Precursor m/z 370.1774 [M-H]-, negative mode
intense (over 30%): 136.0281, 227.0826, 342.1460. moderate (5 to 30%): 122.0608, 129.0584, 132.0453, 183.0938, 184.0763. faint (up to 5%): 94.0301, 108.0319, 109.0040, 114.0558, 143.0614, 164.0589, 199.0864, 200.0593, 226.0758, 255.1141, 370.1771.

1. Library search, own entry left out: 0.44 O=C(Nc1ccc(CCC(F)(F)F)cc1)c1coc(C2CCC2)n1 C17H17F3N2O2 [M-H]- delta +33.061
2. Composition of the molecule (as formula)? C20H25N3O4
3. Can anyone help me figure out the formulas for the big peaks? 342.1460 C18H20N3O4-; 227.0826 C13H11N2O2-; 136.0281 C6H4N2O2-
4. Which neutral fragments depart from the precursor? C2H4 (ethylene) to 342.1460
5. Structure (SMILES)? CCC(CO)NC(=O)Cc1ccc(NC(=O)c2coc(C3CCC3)n2)cc1
6. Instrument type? Bruker timsTOF Pro 2
7. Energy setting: 40 eV
8. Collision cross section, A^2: 201.7
